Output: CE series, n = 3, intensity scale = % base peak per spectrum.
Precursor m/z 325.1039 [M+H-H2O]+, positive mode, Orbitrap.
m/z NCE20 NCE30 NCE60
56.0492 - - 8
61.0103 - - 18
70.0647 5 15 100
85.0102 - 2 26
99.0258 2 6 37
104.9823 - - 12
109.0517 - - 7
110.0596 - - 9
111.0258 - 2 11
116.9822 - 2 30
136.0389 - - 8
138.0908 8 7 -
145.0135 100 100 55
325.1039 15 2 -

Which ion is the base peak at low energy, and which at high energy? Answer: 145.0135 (C6H9S2+) and 70.0647 (C4H8N+), respectively.
- Annotated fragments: 145.0135 C6H9S2+; 116.9822 C4H5S2+; 111.0258 C6H7S+; 104.9823 C3H5S2+; 99.0258 C5H7S+; 85.0102 C4H5S+; 70.0647 C4H8N+; 61.0103 C2H5S+
- Formula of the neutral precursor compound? C15H22N2O3S2
- 2D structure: CCOc1ccccc1NC(=O)NCC1(O)CSCCSC1
